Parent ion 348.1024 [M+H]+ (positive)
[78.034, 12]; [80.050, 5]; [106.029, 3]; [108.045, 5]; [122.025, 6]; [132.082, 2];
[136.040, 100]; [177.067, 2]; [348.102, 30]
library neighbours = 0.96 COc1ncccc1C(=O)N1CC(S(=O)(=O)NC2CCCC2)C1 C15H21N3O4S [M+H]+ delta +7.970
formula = C16H17N3O4S
fragments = 136.040 C7H6NO2+, 122.025 C6H4NO2+, 108.045 C6H6NO+, 80.050 C5H6N+, 78.034 C5H4N+
groups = amide, methoxy, aniline nitrogen, sulfonamide, benzene ring, pyridine
smiles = COc1ncccc1C(=O)N1CC(S(=O)(=O)Nc2ccccc2)C1
instrument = Bruker timsTOF Pro 2
collision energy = 20/40/60 eV combined
ccs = 178.5
